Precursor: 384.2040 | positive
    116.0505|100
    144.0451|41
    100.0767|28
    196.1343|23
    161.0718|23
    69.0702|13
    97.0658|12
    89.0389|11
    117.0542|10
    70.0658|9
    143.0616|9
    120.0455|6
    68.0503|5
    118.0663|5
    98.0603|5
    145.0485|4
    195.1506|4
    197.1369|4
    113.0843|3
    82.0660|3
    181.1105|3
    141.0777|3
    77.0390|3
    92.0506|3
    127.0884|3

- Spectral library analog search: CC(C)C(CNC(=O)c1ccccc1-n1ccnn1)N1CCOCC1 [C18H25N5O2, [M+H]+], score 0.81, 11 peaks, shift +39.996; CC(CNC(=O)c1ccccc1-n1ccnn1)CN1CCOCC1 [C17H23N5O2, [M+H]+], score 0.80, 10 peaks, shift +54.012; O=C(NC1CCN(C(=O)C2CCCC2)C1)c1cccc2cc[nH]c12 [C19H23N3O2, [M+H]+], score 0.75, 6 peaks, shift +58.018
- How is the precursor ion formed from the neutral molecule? [M+H]+
- Formulas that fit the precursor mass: C12H27ClFN9O2 (+1.8 ppm), C20H25N5O3 (+2.6 ppm), C18H27F2N5S (+3.1 ppm), C18H22FN9 (-3.9 ppm), C17H26F5N3O (-7.5 ppm); 52 CHNOPSFCl formulas within 10 ppm
- Assigned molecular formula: C20H25N5O3
- Determine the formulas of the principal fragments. 196.1343 C11H18NO2+; 161.0718 C9H9N2O+; 144.0451 C9H6NO+; 116.0505 C8H6N+; 100.0767 C5H10NO+
- Any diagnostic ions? 100.0767 = methylene-morpholinium
- Canonical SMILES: C=C(C)CCC(=O)N1CCOCC1CNC(=O)c1ccccc1-n1ccnn1
- Which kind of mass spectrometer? Bruker timsTOF Pro 2
- CE: 60 eV
- Collision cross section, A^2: 186.2
